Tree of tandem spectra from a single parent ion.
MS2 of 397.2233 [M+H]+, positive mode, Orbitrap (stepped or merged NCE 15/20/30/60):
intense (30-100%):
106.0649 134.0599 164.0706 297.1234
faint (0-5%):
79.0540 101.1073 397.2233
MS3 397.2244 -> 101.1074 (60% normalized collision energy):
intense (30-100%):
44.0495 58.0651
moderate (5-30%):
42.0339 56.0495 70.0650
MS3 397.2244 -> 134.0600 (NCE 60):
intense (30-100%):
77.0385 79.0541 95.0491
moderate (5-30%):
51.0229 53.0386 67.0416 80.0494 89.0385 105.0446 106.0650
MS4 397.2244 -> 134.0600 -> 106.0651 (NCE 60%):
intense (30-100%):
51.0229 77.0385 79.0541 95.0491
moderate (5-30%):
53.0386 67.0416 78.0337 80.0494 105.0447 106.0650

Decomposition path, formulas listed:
C22H29N4O3+ -(C17H16N2O3)-> C5H13N2+
C22H29N4O3+ -(C14H21N3O2)-> C8H8NO+ -(CO)-> C7H8N+
FORMULA	C22H28N4O3
SMILES	Cc1ccc(NC(=O)NCC(c2ccc3c(c2)OCO3)N2CCN(C)CC2)cc1
